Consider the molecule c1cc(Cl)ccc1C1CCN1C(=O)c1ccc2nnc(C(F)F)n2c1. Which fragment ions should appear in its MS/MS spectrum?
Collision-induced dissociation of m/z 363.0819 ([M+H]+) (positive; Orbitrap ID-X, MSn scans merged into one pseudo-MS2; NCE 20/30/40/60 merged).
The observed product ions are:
over 30%	225.0586 [C9H7F2N4O+]
5 to 30%	78.0337; 92.0493; 120.0442; 149.0508; 186.0472; 197.0632 [C8H7F2N4+]; 363.0821 [C17H14ClF2N4O+]
